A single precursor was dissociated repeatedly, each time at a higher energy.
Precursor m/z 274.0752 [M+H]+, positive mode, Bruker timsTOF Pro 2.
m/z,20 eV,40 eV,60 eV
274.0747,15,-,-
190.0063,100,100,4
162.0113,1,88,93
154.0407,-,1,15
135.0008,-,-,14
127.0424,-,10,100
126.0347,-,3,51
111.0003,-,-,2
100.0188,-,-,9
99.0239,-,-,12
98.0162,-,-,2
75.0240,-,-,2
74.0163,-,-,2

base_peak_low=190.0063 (C10H5ClNO+); base_peak_high=127.0424 (C9H5N+)
{"fragments": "190.0063 C10H5ClNO+, 162.0113 C9H5ClN+, 127.0424 C9H5N+, 126.0347 C9H4N+", "formula": "C14H12ClN3O", "smiles": "CN(CCC#N)C(=O)c1cc(Cl)cc2cccnc12", "name": "6-chloro-N-(2-cyanoethyl)-N-methylquinoline-8-carboxamide"}
